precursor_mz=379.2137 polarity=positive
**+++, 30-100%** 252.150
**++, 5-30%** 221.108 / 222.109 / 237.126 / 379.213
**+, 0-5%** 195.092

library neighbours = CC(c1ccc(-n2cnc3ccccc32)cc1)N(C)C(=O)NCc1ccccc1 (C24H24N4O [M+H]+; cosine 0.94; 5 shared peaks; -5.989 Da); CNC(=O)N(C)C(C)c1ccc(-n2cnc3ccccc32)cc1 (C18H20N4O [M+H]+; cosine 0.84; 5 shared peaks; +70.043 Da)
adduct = [M+H]+
candidate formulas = C14H28ClFN8O (+1.5 ppm), C13H28FN8O2P (+1.9 ppm), C22H26N4O2 (+2.2 ppm); 52 CHNOPSFCl formulas within 10 ppm
formula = C22H26N4O2
precursor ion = C22H27N4O2+
fragments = 252.150 C16H18N3+; 221.108 C15H13N2+
smiles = CC(c1ccc(-n2cnc3ccccc32)cc1)N(C)C(=O)NC1CCOCC1
instrument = Bruker timsTOF Pro 2
collision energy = 40 eV
ccs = 206.7
